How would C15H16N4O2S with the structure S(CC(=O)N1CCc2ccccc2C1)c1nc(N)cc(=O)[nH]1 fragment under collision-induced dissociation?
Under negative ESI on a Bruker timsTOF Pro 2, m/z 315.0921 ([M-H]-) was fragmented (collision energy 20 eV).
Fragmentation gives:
peaks <- data.frame(mz = c(108.021, 142.008, 150.030, 154.009, 155.016, 182.003, 241.110, 315.093),
  intensity = c(5, 11, 4, 8, 12, 100, 8, 53))
